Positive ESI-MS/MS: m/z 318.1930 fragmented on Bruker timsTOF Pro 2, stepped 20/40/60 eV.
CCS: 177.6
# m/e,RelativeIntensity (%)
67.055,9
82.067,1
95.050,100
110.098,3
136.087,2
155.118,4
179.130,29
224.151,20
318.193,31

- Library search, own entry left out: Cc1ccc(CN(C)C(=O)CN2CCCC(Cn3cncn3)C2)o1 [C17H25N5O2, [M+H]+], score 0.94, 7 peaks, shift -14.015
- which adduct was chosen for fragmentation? [M+H]+
- Best-fit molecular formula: C16H23N5O2
- Functional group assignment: amide, tertiary amine, piperidine, furan
- Tentative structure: CC(NC(=O)CN1CCCC(Cn2cncn2)C1)c1ccco1
